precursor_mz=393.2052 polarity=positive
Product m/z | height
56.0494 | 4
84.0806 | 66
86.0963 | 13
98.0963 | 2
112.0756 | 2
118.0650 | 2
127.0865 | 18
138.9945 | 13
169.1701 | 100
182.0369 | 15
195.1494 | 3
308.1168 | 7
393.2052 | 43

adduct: [M+H]+
candidate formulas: C20H29ClN4O2 (+0.1 ppm), C19H29N4O3P (+0.5 ppm), C10H27ClF2N10O2 (+1.1 ppm), C15H32ClF3N4S (-2.3 ppm), C17H30ClFN4O3 (-2.9 ppm); 42 CHNOPSFCl formulas within 5 ppm
formula: C20H29ClN4O2
fragments: 182.0369 C9H9ClNO+, 169.1701 C10H21N2+, 138.9945 C7H4ClO+, 127.0865 C6H11N2O+, 84.0806 C5H10N+
smiles: O=C(NCCNC(=O)N1CCCC1CN1CCCCC1)c1ccccc1Cl
instrument: Orbitrap ID-X
collision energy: NCE 20/30/60 merged
